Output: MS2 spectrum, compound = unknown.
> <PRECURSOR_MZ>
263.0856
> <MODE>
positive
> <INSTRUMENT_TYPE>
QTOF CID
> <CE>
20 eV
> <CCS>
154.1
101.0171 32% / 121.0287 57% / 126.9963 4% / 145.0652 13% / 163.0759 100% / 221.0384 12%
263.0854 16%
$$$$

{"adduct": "[M+H]+", "neutral_mass": "262.0776", "precursor_ion": "C13H15N2O2S+", "fragments": "163.0759 C10H11O2+, 121.0287 C7H5O2+, 101.0171 C3H5N2S+", "formula": "C13H14N2O2S", "rdbe": "8", "groups": "amide; benzene ring; thiazole", "smiles": "CC(C)Oc1ccccc1C(=O)Nc1nccs1", "name": "2-(propan-2-yloxy)-N-(1,3-thiazol-2-yl)benzamide"}
